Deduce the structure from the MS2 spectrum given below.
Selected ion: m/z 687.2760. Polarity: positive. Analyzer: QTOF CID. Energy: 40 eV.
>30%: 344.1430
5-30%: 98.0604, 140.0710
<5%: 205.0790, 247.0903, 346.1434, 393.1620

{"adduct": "[2M+H]+", "precursor_ion": "C36H43N6O4S2+", "formula": "C18H21N3O2S", "groups": "amide, lactam, benzene ring, thiazole", "smiles": "O=C(CC1CCCC(=O)N1)Nc1nc2c3c(ccc2s1)CCCC3"}
